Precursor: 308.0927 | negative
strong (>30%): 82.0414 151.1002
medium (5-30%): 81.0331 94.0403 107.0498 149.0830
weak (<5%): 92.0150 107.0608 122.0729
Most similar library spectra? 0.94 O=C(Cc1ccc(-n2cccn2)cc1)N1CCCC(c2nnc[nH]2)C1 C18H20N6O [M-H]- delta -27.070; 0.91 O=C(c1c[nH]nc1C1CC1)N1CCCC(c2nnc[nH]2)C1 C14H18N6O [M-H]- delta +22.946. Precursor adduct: [M-H]-. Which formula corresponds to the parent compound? C13H16ClN5O2. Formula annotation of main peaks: 151.1002 C7H11N4-, 149.0830 C7H9N4-, 107.0498 C7H7O-, 94.0403 C4H4N3-, 92.0150 C5H2NO-, 82.0414 C3H4N3-, 81.0331 C5H5O-. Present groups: amide; piperidine; aryl chloride. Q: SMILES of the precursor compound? Cc1noc(Cl)c1CC(=O)N1CCCC(c2nnc[nH]2)C1. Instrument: Bruker timsTOF Pro 2. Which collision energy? 60 eV. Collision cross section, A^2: 166.9.
